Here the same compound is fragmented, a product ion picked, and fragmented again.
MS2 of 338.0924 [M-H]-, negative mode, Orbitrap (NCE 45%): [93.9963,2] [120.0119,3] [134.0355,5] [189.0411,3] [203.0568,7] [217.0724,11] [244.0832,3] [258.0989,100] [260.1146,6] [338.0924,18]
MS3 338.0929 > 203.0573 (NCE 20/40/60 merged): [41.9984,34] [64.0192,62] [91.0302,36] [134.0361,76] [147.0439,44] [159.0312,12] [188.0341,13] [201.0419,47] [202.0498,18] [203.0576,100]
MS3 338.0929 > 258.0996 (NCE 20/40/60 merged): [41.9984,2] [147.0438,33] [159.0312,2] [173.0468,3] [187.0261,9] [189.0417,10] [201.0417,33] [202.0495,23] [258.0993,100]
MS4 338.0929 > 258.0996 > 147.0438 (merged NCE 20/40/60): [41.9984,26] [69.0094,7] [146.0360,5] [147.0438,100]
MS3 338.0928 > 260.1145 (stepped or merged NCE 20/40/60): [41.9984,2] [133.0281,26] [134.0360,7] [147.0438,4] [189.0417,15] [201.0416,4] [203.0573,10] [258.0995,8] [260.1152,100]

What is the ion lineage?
C13H16N5O4S- -(C4H9NO2S)-> C9H7N4O2-
C13H16N5O4S- -(CH4O2S)-> C12H12N5O2-
C13H16N5O4S- -(CH2O2S)-> C12H14N5O2-
Top-ranked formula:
C13H17N5O4S
Deduced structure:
CC1CN(C(=O)c2cnc3[nH]c(=O)[nH]c3c2)CCN1S(C)(=O)=O
